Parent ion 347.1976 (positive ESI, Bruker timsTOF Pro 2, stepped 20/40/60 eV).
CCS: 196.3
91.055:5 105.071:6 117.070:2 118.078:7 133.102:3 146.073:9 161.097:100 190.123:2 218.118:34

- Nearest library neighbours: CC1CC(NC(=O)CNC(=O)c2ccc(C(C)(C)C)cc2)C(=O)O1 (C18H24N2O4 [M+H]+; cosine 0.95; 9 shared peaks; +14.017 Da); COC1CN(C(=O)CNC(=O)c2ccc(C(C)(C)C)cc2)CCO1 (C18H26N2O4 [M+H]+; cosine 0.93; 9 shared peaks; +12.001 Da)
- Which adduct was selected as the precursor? [M+H]+
- Which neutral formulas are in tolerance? C22H25F3 (-1.5 ppm), C19H26N2O4 (+3.1 ppm), C16H28ClFN4O (-9.4 ppm); 38 CHNOPSFCl formulas within 10 ppm
- Deduce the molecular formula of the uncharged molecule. C19H26N2O4
- Predicted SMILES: CC(C)(C)c1ccc(C(=O)NCC(=O)NC2C(=O)OCC2(C)C)cc1
